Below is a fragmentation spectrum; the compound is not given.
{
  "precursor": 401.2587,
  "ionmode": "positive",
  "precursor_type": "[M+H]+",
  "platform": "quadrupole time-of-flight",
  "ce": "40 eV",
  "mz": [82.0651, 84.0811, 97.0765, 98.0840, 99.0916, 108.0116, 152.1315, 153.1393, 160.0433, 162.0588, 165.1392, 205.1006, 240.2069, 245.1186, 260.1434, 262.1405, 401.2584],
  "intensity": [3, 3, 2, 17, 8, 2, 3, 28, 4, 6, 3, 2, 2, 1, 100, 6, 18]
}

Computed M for [M+H]+: 401.2587 - 1.0073 = 400.2514
Formula: C19H36N4O3S, +1.5 ppm, RDBE 4 (one of 48 candidates at 10 ppm).
How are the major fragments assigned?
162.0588 C6H12NO2S+, loss of C13H25N3O
160.0433 C6H10NO2S+, loss of C13H27N3O
153.1393 C9H17N2+, loss of C10H20N2O3S
99.0916 C5H11N2+, loss of C14H26N2O3S
98.0840 C5H10N2+, loss of C14H27N2O3S
84.0811 C5H10N+, loss of C14H27N3O3S; tetrahydropyridinium (piperidine type)
Fragmentation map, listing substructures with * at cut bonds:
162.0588 *C1CCN(S(C)(=O)=O)CC1
160.0433 *C1CCN(S(C)(=O)=O)CC1
99.0916 *CN1CCN(*)CC1
98.0840 *CN1CCN(*)CC1
Spectrum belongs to 2-[4-(1-methanesulfonylpiperidin-4-yl)piperazin-1-yl]-N-(3-methylcyclohexyl)acetamide (C19H36N4O3S); structure given as CC1CCCC(NC(=O)CN2CCN(C3CCN(S(C)(=O)=O)CC3)CC2)C1.
